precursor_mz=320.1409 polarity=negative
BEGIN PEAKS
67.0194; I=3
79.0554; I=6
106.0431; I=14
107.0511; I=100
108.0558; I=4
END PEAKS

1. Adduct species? [M-H]-
2. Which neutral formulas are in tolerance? C11H21ClFN7O (+0.5 ppm), C19H19N3O2 (+1.4 ppm), C11H20F5N3O2 (+1.9 ppm); 34 CHNOPSFCl formulas within 10 ppm
3. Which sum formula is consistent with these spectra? C19H19N3O2
4. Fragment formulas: 107.0511 C7H7O-; 79.0554 C6H7-
5. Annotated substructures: amide; phenol; benzene ring; pyrazole
6. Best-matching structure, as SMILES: Cn1cc(CNC(=O)Cc2cccc(O)c2)c(-c2ccccc2)n1
7. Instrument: Bruker timsTOF Pro 2
8. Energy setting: 60 eV
9. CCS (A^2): 180.7
